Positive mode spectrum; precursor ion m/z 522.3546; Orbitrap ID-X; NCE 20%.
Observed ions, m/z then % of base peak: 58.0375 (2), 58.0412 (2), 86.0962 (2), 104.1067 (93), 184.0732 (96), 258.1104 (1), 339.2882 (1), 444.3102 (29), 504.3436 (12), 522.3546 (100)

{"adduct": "[M]+", "precursor_ion": "C26H53NO7P+", "fragments": "504.3436 C26H51NO6P+; 184.0732 C5H15NO4P+; 104.1067 C5H14NO+", "diagnostic_ions": "184.0732 = phosphocholine head group; 104.1067 = choline", "formula": "C26H53NO7P+", "name": "1-Oleoylglycerophosphocholine", "smiles": "CCCCCCCCC=CCCCCCCCC(=O)OCC(O)COP(=O)(O)OCC[N+](C)(C)C"}
